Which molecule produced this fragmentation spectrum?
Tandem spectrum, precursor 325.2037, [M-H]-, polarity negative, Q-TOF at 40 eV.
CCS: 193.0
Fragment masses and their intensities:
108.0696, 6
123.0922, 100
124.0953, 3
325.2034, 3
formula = C19H26N4O
rdbe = 9
groups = amide; aniline nitrogen; benzene ring; piperidine; pyrazole
smiles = Cc1n[nH]c(C(C)C)c1C(=O)NC1CCN(c2ccccc2)CC1
